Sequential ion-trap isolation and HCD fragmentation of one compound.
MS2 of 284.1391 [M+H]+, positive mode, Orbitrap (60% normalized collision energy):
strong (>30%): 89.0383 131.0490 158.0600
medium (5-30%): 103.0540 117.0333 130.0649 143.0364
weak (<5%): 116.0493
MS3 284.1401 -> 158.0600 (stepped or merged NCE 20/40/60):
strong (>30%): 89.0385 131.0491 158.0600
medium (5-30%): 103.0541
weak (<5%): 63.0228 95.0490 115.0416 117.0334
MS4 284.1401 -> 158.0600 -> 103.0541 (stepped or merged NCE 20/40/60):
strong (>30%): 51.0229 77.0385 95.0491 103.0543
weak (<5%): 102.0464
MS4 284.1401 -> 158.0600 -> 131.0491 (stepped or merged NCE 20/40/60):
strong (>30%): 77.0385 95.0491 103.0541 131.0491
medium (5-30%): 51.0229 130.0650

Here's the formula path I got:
C16H18N3O2+ -(C6H10N2O)-> C10H8NO+ -(C2HNO)-> C8H7+
C16H18N3O2+ -(C6H10N2O)-> C10H8NO+ -(CHN)-> C9H7O+
Molecular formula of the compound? C16H17N3O2. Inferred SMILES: CC(C)Cc1noc(-c2cc3ccccc3c(=O)n2C)n1.
